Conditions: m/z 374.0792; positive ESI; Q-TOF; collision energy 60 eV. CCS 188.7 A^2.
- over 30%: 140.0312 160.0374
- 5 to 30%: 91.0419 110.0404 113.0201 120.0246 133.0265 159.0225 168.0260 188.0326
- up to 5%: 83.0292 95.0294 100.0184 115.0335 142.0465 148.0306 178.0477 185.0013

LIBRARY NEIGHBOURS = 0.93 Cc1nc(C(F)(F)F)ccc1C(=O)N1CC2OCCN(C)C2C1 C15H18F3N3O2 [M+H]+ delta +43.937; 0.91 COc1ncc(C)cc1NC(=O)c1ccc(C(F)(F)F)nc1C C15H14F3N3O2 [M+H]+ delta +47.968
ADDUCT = [M+H]+
FORMULA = C15H14F3N3O3S
RDBE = 9
NAME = ethyl 4-methyl-2-[2-methyl-6-(trifluoromethyl)pyridine-3-amido]-1,3-thiazole-5-carboxylate
SMILES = CCOC(=O)c1sc(NC(=O)c2ccc(C(F)(F)F)nc2C)nc1C
